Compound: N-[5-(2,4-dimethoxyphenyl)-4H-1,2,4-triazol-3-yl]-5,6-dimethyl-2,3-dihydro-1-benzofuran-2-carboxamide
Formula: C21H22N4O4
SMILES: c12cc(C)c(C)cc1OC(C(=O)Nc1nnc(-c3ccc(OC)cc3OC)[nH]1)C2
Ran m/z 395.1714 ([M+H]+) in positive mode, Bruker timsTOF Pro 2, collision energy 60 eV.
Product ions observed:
119.0859 100
206.0801 87
232.0594 51
91.0547 31
177.0767 30
163.0606 28
164.0689 26
150.0552 22
